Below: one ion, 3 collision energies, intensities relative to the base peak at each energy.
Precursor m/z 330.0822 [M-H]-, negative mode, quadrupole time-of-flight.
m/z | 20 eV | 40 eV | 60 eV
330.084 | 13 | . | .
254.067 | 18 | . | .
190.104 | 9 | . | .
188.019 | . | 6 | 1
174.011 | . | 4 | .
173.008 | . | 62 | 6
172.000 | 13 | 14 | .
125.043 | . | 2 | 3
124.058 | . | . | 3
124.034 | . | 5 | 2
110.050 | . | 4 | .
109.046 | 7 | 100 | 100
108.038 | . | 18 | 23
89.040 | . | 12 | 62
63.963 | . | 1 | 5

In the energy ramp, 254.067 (C12H13FNO2S-) starts as the base peak and 109.046 (C7H6F-) ends as it.
1. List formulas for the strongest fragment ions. 254.067 C12H13FNO2S-; 173.008 C7H6FO2S-; 172.000 C7H5FO2S-; 109.046 C7H6F-; 108.038 C7H5F-
2. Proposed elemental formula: C14H18FNO5S
3. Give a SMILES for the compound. COCC1(C(=O)O)CCCN1S(=O)(=O)c1cc(C)cc(F)c1
4. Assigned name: 1-(3-fluoro-5-methylbenzenesulfonyl)-2-(methoxymethyl)pyrrolidine-2-carboxylic acid
